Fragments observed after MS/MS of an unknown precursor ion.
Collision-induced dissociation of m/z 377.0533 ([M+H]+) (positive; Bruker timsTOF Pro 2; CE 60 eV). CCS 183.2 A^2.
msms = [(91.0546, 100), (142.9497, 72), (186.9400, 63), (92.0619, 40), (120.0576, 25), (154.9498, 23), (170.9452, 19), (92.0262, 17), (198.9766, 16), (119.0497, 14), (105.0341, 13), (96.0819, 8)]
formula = C14H21BrN2O3S
smiles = CCOc1ccc(S(=O)(=O)N2CCC(N)CC2C)cc1Br
